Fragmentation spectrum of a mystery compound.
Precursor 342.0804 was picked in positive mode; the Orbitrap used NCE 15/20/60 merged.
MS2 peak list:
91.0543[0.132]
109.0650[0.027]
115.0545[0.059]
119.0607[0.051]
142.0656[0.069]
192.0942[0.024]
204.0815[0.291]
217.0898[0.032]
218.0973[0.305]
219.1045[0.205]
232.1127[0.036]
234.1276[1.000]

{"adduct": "[M+H]+", "precursor_ion": "C18H16NO4S+", "diagnostic_ions": "91.0543 = benzyl/tropylium", "formula": "C18H15NO4S", "rdbe": "12", "groups": "sulfonamide, carbamate, benzene ring, alkyne", "smiles": "C#CC1OC(=O)N(S(=O)(=O)c2ccc(C)cc2)c2cccc(C)c21"}
